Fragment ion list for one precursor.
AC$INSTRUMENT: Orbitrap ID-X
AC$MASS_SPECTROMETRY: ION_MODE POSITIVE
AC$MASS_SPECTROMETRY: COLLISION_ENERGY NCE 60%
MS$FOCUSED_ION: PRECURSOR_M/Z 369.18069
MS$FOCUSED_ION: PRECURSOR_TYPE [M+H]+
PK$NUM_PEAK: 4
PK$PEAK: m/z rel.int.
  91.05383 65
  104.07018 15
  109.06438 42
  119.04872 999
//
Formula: C21H24N2O4
Smiles: COC(=O)CCNC(=O)C(Cc1ccccc1)NC(=O)c1ccc(C)cc1
